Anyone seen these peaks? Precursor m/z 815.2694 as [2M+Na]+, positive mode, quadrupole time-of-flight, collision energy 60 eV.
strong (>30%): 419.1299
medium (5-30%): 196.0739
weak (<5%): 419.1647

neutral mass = 396.1398
formula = C21H18F2N4O2
precursor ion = C42H36F4N8NaO4+
